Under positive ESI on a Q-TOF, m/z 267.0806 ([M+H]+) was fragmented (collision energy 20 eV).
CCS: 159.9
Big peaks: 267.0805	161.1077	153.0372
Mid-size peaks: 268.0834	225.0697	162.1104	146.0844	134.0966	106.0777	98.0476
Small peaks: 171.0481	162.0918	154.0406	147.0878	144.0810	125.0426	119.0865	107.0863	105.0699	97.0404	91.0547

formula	C12H14N2O3S
smiles	Cc1nc(CS(=O)(=O)c2ccc(C)c(C)c2)no1
